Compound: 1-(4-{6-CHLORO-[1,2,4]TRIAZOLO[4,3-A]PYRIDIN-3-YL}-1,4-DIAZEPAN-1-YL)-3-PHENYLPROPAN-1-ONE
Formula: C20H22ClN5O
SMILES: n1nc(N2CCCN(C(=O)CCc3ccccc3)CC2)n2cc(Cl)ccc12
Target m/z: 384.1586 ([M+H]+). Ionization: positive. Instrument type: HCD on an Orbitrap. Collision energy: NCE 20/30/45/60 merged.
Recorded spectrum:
252.1011 100
384.1585 57
133.0644 22
209.0588 9
127.0053 9
105.0695 9
195.0430 8
181.0273 4
58.0648 3
169.0273 3
224.0699 2
